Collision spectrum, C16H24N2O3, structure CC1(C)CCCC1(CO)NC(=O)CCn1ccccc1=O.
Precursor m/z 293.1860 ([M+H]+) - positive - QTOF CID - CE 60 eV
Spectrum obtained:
+++ above 30% of base peak: 96.045 [C5H6NO+]. ++ 5-30%: 72.045 [C3H6NO+], 78.034 [C5H4N+], 79.055 [C6H7+], 81.070 [C6H9+], 109.102 [C8H13+], 126.128 [C8H16N+]. + below 5%: 77.039, 107.086 [C8H11+].
Ion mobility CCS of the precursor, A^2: 170.5
